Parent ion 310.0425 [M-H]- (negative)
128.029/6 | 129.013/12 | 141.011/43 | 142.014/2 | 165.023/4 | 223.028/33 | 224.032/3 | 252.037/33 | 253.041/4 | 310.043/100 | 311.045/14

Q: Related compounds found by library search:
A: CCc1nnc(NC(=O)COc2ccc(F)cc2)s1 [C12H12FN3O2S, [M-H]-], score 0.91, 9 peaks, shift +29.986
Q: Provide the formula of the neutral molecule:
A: C13H14ClN3O2S
Q: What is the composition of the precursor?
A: C13H13ClN3O2S-
Q: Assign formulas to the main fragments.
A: 252.037 C11H11ClN3S-, 141.011 C7H6ClO-, 128.029 C4H6N3S-
Q: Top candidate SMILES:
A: CCc1nnc(NC(=O)COc2ccc(Cl)c(C)c2)s1
Q: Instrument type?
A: Bruker timsTOF Pro 2
Q: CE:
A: 20 eV
Q: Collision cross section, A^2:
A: 175.2
